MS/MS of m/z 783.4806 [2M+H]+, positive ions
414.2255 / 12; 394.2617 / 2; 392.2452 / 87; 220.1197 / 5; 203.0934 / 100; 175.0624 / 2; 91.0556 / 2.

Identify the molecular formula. C23H29N5O. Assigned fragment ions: 392.2452 C23H30N5O+; 220.1197 C10H14N5O+; 203.0934 C10H11N4O+. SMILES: CCn1cc(-c2nn(C)cc2C(=O)NCC2(Cc3ccccc3)CCCC2)cn1. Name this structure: N-[(1-benzylcyclopentyl)methyl]-1'-ethyl-1-methyl-1H,1'H-[3,4'-bipyrazole]-4-carboxamide. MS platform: Bruker timsTOF Pro 2. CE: 60 eV. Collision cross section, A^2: 278.0.
